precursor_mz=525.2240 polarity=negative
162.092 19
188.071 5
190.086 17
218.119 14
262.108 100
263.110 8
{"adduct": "[2M-H]-", "formula": "C14H17NO4", "fragments": "262.108 C14H16NO4-, 218.119 C13H16NO2-, 190.086 C11H12NO2-, 188.071 C11H10NO2-, 162.092 C10H12NO-", "smiles": "CCOC1CC1C(=O)NCc1cccc(C(=O)O)c1", "instrument": "Bruker timsTOF Pro 2", "collision_energy": "40 eV", "ccs": "224.3"}
